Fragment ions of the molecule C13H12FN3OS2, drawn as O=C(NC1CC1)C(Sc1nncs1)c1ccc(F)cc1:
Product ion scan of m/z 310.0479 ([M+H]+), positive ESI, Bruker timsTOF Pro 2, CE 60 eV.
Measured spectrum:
95.0295 135
101.0389 587
108.0371 246
109.0450 726
121.0452 579
127.0548 636
145.0449 209
146.0533 999
